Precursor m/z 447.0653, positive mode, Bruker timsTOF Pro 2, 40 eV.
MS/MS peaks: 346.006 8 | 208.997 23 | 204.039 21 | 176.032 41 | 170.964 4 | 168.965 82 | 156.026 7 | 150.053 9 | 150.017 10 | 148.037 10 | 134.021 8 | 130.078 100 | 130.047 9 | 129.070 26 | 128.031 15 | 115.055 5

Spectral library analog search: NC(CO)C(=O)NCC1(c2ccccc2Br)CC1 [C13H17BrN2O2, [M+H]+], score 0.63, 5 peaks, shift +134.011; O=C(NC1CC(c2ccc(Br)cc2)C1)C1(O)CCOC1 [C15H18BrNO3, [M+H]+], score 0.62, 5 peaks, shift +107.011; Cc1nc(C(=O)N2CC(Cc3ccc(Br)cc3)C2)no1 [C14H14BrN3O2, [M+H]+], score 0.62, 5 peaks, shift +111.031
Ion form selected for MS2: [M+H]+
What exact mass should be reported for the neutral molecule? 446.0565
Elemental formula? C17H18BrF3N4O2
Present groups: amide; alcohol; benzene ring; trifluoromethyl; aryl bromide
Propose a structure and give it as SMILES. O=C(NCC(CO)Cc1ccc(Br)cc1)c1nnn(C2CC2)c1C(F)(F)F
